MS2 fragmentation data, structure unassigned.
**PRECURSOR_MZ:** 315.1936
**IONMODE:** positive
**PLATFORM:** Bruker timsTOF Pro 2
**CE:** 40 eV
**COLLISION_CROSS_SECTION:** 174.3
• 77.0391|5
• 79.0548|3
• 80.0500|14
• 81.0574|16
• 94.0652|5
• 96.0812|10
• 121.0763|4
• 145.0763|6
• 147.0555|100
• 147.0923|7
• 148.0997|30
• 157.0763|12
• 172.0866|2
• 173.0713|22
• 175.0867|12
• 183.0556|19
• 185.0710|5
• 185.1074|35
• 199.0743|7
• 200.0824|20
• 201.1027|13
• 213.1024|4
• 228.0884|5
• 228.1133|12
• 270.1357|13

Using [M+H]+, the arithmetic 315.1936 - 1.0073 gives 314.1863 Da for M.
With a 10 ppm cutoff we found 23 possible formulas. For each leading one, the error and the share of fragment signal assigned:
C13H23FN6O2 -1.0 ppm, 30%
C8H24ClFN10 +1.7 ppm, 73%
C16H22N6O +2.6 ppm, 100%
C16H22N6O (+2.6 ppm, RDBE 9) gives the best fit to the product ions.
Fragment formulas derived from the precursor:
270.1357 C14H16N5O+, loss of C2H7N
199.0743 C9H7N6+, loss of C7H16O
175.0867 C10H11N2O+, loss of C6H12N4
173.0713 C10H9N2O+, loss of C6H14N4
157.0763 C10H9N2+, loss of C6H14N4O
148.0997 C9H12N2+, loss of C7H11N4O
147.0555 C8H7N2O+, loss of C8H16N4
Substructure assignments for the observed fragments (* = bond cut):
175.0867 *c1ccc2c(c1)N(C(N)=O)CCC2
173.0713 *c1ccc2c(c1)N(C(N)=O)CCC2
157.0763 *CNc1ccc2c(c1)N(*)CCC2
148.0997 *Nc1ccc2c(c1)N(*)CCC2
Conclusion: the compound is c1c(NCc2cn(C(C)C)nn2)ccc2c1N(C(N)=O)CCC2, formula C16H22N6O.
Exact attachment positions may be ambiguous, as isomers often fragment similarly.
